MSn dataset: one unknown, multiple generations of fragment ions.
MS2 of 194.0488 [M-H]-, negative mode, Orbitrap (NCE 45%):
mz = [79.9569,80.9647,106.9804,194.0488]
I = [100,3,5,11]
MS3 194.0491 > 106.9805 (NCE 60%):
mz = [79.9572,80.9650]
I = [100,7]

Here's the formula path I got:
C6H12NO4S- -(C4H9NO)-> C2H3O3S-
Question: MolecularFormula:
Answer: C6H13NO4S
Question: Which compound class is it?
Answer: Morpholines
Question: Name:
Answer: MES
Question: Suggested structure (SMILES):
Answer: O=S(=O)(O)CCN1CCOCC1
